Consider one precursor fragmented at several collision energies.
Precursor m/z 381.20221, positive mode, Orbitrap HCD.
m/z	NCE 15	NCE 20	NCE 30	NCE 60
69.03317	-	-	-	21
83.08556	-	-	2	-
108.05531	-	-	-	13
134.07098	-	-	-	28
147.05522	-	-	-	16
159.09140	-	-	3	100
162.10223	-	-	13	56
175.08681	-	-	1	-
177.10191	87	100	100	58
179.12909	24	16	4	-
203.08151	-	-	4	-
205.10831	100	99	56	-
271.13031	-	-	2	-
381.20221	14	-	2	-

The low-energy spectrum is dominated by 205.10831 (C10H13N4O+), the high-energy spectrum by 159.09140 (C10H11N2+).
How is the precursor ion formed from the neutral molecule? [M+H]+
Main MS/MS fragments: 205.10831 C10H13N4O+; 179.12909 C9H15N4+; 177.10191 C10H13N2O+; 162.10223 C9H12N3+; 159.09140 C10H11N2+; 147.05522 C8H7N2O+; 134.07098 C7H8N3+; 108.05531 C5H6N3+
Formula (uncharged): C20H24N6O2
Which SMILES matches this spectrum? c1cccc(N2CCCC2=O)c1NC(=O)NC1CCCN(c2ncccn2)C1
